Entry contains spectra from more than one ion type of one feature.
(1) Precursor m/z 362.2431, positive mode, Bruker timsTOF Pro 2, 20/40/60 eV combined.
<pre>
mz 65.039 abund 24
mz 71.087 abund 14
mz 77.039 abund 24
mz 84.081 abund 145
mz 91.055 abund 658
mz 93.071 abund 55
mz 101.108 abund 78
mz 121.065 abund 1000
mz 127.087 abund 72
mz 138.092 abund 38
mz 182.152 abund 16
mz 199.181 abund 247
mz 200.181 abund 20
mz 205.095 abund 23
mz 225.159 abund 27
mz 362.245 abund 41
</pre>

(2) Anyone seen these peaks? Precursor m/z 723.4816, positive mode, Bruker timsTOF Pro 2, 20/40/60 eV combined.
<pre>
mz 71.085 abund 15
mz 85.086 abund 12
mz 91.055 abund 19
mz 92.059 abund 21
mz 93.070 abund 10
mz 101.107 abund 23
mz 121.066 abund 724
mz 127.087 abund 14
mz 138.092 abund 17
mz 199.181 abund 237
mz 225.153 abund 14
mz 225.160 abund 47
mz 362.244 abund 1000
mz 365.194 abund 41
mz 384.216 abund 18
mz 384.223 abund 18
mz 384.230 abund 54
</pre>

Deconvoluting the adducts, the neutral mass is 361.2358 from 362.2431 as [M+H]+; 361.2372 from 723.4816 as [2M+H]+.
Proposed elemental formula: C20H31N3O3
Major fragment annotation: from the [2M+H]+ precursor, 362.244 C20H32N3O3+; 225.160 C12H21N2O2+; 199.181 C11H23N2O+; 121.066 C8H9O+
What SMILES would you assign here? CCC(CC)C(=O)N1CCC(NC(=O)NCc2ccccc2OC)CC1
